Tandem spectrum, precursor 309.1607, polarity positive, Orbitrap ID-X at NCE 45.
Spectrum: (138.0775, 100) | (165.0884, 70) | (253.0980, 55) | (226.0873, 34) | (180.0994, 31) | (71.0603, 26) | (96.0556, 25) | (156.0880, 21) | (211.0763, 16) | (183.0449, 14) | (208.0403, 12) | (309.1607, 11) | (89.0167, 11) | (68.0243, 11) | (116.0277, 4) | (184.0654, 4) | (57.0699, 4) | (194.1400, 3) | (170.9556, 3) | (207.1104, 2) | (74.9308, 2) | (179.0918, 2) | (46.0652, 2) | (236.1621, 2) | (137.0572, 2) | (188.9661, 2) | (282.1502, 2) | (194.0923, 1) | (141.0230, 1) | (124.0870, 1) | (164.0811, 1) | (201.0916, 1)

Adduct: [M+H]+
Formula: C12H20N8S
Groups: aniline nitrogen, thioether
Smiles: CCC(C)Nc1nc(N(C)C)nc(-n2cnc(SC)n2)n1
Name: N4-(BUTAN-2-YL)-N2,N2-DIMETHYL-6-[3-(METHYLSULFANYL)-1H-1,2,4-TRIAZOL-1-YL]-1,3,5-TRIAZINE-2,4-DIAMINE
